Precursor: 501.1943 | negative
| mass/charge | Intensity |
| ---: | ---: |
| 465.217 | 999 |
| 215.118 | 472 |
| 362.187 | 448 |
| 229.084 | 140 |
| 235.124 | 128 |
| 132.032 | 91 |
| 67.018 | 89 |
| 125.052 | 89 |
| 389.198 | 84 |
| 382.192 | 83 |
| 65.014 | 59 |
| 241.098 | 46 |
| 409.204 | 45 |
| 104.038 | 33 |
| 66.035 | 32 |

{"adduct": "[M+Cl]-", "formula": "C23H27FN8O2", "precursor_ion": "C23H27ClFN8O2-", "fragments": "465.217 C23H26FN8O2-; 229.084 C10H9N6O-; 215.118 C13H15N2O-; 125.052 C6H6FN2-; 67.018 C4H3O-", "neutral_losses": "ClH (hydrogen chloride) to 465.217", "smiles": "C1CC(C(=O)Nc2ccc(F)c(NC(=O)C3CCCCC3)c2)CCN1c1ccc2nnnn2n1", "instrument": "Orbitrap ID-X", "collision_energy": "merged NCE 20/30/60"}
